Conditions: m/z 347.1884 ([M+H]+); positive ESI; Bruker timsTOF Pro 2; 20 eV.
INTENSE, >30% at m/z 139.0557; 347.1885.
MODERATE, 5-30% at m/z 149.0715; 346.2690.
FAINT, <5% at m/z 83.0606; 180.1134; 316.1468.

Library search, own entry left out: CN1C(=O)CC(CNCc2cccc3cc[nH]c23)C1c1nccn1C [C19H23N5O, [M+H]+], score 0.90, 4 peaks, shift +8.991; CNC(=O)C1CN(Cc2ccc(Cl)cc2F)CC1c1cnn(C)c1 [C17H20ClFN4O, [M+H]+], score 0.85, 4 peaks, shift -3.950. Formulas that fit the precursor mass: C10H25ClF2N8O (+1.0 ppm), C18H23FN4O2 (+1.8 ppm), C18H26N4OS (-4.6 ppm); 46 CHNOPSFCl formulas within 10 ppm. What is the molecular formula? C18H23FN4O2. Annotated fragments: 316.1468 C17H19FN3O2+, 139.0557 C8H8FO+. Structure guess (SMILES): COc1ccc(CNCC2CC(=O)N(C)C2c2nccn2C)cc1F.
